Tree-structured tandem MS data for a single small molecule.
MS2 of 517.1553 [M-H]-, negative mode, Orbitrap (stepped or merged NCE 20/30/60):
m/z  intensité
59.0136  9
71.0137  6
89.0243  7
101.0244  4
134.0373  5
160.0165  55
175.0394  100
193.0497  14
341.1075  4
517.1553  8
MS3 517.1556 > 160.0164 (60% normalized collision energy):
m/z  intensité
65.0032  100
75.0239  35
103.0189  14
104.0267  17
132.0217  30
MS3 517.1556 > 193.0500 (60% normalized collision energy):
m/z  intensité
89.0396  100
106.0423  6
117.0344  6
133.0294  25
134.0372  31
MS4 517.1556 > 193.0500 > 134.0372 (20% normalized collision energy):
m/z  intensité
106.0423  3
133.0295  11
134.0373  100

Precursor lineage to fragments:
C22H29O14- -(C13H25O11)-> C9H4O3-
C22H29O14- -(C12H20O10)-> C10H9O4- -(C2H3O2)-> C8H6O2-
Formula	C22H30O14
Name	Sibiricose A5
Smiles	COc1cc(C=CC(=O)OC2C(O)C(CO)OC2(CO)OC2OC(CO)C(O)C(O)C2O)ccc1O
